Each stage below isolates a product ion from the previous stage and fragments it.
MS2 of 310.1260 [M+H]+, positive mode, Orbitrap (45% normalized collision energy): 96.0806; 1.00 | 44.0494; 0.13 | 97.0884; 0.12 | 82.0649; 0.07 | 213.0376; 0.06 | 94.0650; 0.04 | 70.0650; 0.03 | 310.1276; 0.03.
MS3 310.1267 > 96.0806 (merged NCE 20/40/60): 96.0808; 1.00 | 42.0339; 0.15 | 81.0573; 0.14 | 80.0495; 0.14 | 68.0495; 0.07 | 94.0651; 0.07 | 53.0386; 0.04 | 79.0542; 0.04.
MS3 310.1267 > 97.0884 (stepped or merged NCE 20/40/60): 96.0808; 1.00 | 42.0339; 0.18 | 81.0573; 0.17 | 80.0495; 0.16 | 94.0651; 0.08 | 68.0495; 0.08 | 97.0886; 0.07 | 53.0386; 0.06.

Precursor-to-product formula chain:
C19H20NOS+ -(C13H10OS)-> C6H10N+
C19H20NOS+ -(C13H9OS)-> C6H11N+
Neutral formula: C19H19NOS
Chemical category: Organoheterocyclic compounds > Cycloheptathiophenes
Resolved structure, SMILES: CN1CCC(=C2c3ccccc3CC(=O)c3sccc32)CC1
Putative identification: ketotifen
